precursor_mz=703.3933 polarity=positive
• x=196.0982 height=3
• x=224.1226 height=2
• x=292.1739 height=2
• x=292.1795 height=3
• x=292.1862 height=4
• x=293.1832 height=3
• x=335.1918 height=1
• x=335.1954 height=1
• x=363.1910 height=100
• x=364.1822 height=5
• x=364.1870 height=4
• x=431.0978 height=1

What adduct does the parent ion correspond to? [2M+Na]+. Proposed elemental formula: C18H24N6O. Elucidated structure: n1c(CN2CCC(O)(Cn3ccnn3)C2)n(CCC)c2ccccc12. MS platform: Bruker timsTOF Pro 2. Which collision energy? stepped 20/40/60 eV. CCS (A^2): 253.3.
